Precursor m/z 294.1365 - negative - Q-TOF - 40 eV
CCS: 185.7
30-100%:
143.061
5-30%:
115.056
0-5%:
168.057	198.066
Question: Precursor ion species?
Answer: [M-H]-
Question: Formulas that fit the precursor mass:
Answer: C16H17N5O (+1.6 ppm), C8H18F5N5O (+2.1 ppm), C13H23F2NO2S (+6.8 ppm); 20 CHNOPSFCl formulas within 10 ppm
Question: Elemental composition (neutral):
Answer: C16H17N5O
Question: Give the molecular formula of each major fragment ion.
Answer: 143.061 C9H7N2-
Question: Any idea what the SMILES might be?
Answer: O=C(NCCCn1cccn1)c1c[nH]nc1-c1ccccc1
